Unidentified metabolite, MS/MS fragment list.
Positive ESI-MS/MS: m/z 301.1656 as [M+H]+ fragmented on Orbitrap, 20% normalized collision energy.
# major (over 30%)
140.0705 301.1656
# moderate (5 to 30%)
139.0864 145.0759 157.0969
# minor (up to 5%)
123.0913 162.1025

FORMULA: C16H20N4O2
SMILES: CC(NC(=O)C1CCN(C)C(=O)C1)c1nc2ccccc2[nH]1
